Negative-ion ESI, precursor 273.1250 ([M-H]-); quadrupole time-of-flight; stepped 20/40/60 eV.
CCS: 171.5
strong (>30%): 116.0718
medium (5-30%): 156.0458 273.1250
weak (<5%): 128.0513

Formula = C15H18N2O3
Class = Organic acids and derivatives / Carboxylic acids and derivatives
Np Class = Amino acids and Peptides > Small peptides
Smiles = CC(C)C(NC(=O)Cc1c[nH]c2ccccc12)C(=O)O
Name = 2-[2-(1H-indol-3-yl)acetamido]-3-methylbutanoic acid
